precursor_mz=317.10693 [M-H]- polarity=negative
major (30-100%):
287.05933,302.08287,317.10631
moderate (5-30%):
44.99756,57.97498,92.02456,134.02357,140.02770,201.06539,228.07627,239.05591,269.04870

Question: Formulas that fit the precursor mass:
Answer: C8H21ClFN6O2P (+1.9 ppm), C15H18N4O2S (-2.6 ppm), C7H17ClF2N8O2 (+3.5 ppm); 30 CHNOPSFCl formulas within 5 ppm
Question: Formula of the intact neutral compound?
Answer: C15H18N4O2S
Question: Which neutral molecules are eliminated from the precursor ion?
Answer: CH3 (a methyl radical) to 302.08287
Question: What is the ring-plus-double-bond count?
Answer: 9
Question: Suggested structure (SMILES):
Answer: COc1ccc(NC(C)=O)cc1Nc1nc(SC)ncc1C
Question: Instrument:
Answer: Orbitrap ID-X
Question: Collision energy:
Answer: NCE 20/30/60 merged
